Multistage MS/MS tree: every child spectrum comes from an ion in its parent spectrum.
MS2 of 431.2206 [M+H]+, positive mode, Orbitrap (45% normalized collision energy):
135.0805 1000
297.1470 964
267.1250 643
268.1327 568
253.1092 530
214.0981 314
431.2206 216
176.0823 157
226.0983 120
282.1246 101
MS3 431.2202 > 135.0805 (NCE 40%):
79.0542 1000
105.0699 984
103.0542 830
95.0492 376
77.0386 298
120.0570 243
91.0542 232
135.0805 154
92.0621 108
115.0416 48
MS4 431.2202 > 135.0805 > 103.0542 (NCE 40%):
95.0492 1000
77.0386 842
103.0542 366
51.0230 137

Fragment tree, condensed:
C24H27N6O2+ -(C15H16N6O)-> C9H11O+ -(CH4O)-> C8H7+
Which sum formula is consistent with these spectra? C24H26N6O2
SMILES: COc1ccc(C(C)Nc2nnc(-c3ccc(-n4cnc(C)c4)c(OC)n3)cc2C)cc1
Library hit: A beta 42-IN-2
